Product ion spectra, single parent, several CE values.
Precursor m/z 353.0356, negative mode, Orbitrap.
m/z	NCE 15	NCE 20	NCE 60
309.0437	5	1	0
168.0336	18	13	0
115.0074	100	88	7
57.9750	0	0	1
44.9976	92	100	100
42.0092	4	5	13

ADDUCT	[M+HCOO]-
FORMULA	C8H8N10S2
SMILES	c1(Sc2nnnn2C)ccc(Sc2nnnn2C)nn1
